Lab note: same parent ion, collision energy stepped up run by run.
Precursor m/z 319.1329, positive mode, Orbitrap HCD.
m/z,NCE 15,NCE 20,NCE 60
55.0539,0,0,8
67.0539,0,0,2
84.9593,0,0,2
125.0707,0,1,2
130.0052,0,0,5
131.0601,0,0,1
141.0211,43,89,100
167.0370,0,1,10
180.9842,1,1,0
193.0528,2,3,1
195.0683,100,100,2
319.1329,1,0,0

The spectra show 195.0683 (C10H12ClN2+) as the strongest signal at low energy, with 141.0211 (C6H6ClN2+) taking its place at high energy.
ADDUCT	[M+H]+
FRAGMENTS	195.0683 C10H12ClN2+, 167.0370 C8H8ClN2+, 141.0211 C6H6ClN2+
FORMULA	C16H19ClN4O
SMILES	CCc1cnc(OC2CCN(c3ncccc3Cl)CC2)nc1
